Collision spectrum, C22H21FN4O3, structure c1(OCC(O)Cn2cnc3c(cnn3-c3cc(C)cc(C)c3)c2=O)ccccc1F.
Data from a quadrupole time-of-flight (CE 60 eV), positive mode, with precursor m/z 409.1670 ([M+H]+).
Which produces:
147.0928 ... 20
159.0924 ... 41
169.0766 ... 24
171.0827 ... 37
172.0832 ... 24
186.1036 ... 100
197.0717 ... 27
199.0820 ... 41
212.0831 ... 22
214.0984 ... 91
226.0971 ... 40
241.1087 ... 29
Ion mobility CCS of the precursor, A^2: 195.6
